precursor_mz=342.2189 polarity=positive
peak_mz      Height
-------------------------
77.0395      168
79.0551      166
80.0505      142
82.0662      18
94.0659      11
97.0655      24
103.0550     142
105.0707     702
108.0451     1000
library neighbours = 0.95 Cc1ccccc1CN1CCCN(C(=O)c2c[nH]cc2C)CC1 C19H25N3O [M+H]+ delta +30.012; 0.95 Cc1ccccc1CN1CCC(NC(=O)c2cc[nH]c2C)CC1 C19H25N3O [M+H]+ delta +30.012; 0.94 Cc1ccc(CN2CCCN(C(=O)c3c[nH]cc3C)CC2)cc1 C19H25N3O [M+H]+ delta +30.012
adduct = [M+H]+
neutral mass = 341.2103
formula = C20H27N3O2
groups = amide; secondary amine; benzene ring
smiles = CC(NC1(CNC(=O)c2cccn2C)CCOCC1)c1ccccc1
instrument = Bruker timsTOF Pro 2
collision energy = 60 eV
ccs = 185.1
